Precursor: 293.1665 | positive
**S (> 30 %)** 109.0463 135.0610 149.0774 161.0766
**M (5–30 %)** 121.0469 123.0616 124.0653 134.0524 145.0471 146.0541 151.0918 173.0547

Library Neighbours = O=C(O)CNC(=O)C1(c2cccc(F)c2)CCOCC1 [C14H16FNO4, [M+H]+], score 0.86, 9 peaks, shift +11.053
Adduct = [M+H]+
Neutral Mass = 292.1587
Formula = C16H21FN2O2
Fragments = 161.0766 C11H10F+; 149.0774 C10H10F+; 109.0463 C7H6F+
Diagnostic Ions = 109.0463 = fluorobenzyl
Smiles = NC1CCN(C(=O)C2(c3cccc(F)c3)CCOCC2)C1
Instrument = Bruker timsTOF Pro 2
Collision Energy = 40 eV
Ccs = 162.2
